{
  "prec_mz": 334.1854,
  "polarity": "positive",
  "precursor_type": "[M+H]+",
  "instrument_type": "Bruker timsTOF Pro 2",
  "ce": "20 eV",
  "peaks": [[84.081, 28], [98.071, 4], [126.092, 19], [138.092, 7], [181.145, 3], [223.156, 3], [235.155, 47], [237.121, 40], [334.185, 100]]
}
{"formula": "C14H22F3N5O", "smiles": "Cc1nc(C)n(C2CCCN(C(=O)CCNCC(F)(F)F)C2)n1"}
